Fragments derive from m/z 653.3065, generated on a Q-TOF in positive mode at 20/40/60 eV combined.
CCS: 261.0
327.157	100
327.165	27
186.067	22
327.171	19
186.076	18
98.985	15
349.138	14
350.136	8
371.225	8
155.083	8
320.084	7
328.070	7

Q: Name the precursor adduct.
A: [2M+H]+
Q: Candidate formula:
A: C16H18N6O2
Q: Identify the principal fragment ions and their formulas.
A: 327.157 C16H19N6O2+, 186.067 C10H8N3O+, 155.083 C7H11N2O2+
Q: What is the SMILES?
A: Cc1cc(-n2cncn2)ccc1C(=O)N1CCN2C(=O)NCC2C1
Q: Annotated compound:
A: 7-[2-methyl-4-(1H-1,2,4-triazol-1-yl)benzoyl]-octahydroimidazo[1,5-a]pyrazin-3-one
